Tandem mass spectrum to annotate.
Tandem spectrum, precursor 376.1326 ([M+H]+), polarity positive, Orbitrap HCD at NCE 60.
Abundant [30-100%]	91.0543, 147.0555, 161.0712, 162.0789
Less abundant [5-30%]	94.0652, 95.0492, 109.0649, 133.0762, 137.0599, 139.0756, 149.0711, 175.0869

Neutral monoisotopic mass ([M+H]+): 376.1326 - 1.0073 = 375.1253 Da
Mass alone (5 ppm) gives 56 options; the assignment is C18H21N3O4S, error +0.1 ppm, RDBE 10.
Going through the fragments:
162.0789 C9H10N2O+, loss of C9H12NO3S
161.0712 C9H9N2O+, loss of C9H13NO3S
147.0555 C8H7N2O+, loss of C10H15NO3S
94.0652 C6H8N+, loss of C12H14N2O4S
91.0543 C7H7+, loss of C11H15N3O4S
Our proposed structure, COc1ccc(S(=O)(=O)NCCc2nc(-c3ccco3)cn2C)c(C)c1, matches the formula C18H21N3O4S.
